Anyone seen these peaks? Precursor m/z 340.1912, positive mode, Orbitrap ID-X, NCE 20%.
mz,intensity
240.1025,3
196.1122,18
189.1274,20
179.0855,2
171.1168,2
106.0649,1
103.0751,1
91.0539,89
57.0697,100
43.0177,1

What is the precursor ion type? [M+H]+. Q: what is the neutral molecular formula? C21H25NO3. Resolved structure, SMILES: CC(C)(C)C(=O)CC(NC(=O)OCc1ccccc1)c1ccccc1. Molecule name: benzyl 4,4-dimethyl-3-oxo-1-phenylpentylcarbamate.
